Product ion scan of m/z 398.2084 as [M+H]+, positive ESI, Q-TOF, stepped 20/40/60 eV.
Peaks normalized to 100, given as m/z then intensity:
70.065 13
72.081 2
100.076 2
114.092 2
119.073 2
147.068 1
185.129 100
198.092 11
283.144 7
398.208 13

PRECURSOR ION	C22H28N3O4+
DIAGNOSTIC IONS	100.076 = methylene-morpholinium
FORMULA	C22H27N3O4
RDBE	11
SMILES	CC(C(=O)Nc1ccc(Oc2ccccc2)cc1)N(C)CC(=O)N1CCOCC1
